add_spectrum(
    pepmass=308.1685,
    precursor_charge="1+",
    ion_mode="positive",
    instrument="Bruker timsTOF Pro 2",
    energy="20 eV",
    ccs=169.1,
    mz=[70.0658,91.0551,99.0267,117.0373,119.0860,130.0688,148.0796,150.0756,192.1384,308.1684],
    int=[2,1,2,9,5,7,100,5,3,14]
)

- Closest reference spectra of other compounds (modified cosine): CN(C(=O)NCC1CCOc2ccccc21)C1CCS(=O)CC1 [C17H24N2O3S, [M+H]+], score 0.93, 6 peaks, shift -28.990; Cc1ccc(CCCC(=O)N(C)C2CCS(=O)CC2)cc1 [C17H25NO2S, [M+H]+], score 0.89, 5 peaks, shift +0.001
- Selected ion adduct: [M+H]+
- Exact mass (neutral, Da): 307.1606
- Formulas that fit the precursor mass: C17H25NO2S (+2.0 ppm), C9H21F4N5O2 (-6.2 ppm), C14H27Cl2N3 (+9.8 ppm); 18 CHNOPSFCl formulas within 10 ppm
- Predicted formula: C17H25NO2S
- What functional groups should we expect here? amide, benzene ring
- Any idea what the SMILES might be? CCC(CC(=O)N(C)C1CCS(=O)CC1)c1ccccc1
